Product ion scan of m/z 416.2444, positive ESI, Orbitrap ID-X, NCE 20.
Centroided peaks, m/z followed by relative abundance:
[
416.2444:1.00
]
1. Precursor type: [M+H]+
2. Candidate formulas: C25H29N5O (-0.2 ppm), C15H35FN5O5P (+2.7 ppm), C24H33NO5 (+3.0 ppm), C13H32F2N9O2P (-3.2 ppm); 30 CHNOPSFCl formulas within 5 ppm
3. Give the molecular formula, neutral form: C25H29N5O
4. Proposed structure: COCC1CCN(c2nnc(-c3cn(C)c4ccccc34)n2CCc2ccccc2)C1
